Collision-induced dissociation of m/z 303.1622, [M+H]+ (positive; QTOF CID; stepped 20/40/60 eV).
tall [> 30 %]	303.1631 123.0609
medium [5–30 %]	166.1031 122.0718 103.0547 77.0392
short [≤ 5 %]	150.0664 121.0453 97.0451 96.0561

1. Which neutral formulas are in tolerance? C15H26O4S (-0.8 ppm), C8H21ClF2N8 (+1.1 ppm), C16H19FN4O (+2.1 ppm); 24 CHNOPSFCl formulas within 10 ppm
2. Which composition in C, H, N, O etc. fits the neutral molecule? C16H19FN4O
3. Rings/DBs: 9
4. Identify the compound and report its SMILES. O=C(C1CCc2nncn2C1)N(C)Cc1cc(F)ccc1C
